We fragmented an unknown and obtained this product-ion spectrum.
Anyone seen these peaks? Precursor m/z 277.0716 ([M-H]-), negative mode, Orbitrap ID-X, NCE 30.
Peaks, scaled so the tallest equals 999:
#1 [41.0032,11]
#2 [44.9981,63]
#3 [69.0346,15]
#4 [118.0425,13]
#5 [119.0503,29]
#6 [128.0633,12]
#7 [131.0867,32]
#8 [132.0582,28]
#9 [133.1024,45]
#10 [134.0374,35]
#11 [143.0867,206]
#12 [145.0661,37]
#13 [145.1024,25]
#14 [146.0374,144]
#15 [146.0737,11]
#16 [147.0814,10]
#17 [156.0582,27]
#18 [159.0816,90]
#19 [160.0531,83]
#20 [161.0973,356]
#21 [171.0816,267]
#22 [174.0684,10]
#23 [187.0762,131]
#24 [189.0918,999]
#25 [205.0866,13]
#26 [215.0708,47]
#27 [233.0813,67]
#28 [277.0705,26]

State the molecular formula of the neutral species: C14H14O6. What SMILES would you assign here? CCC1C(=O)OC23C=CC4C(C(=O)O)=COC(OC12)C43. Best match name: beta-Dihydroplumericinic acid.
